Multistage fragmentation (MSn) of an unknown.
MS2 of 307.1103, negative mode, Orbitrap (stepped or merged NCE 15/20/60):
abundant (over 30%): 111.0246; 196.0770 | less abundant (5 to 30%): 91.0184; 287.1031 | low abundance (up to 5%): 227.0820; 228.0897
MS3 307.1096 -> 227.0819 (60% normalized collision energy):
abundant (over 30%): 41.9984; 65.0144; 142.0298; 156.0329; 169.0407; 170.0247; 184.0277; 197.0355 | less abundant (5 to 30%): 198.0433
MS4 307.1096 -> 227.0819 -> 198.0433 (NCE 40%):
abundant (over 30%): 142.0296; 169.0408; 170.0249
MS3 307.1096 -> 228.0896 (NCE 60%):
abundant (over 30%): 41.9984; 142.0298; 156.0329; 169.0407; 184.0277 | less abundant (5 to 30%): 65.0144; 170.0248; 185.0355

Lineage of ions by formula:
C15H16FN2O4- -(C2H5FO2)-> C13H11N2O2- -(C2H5)-> C11H6N2O2-
C15H16FN2O4- -(C2H4FO2)-> C13H12N2O2-
Fragmented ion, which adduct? [M-H]-. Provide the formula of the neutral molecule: C15H17FN2O4. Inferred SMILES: CCCN(C(=O)c1c(O)cccc1F)C1CC(=O)N(C)C1=O.
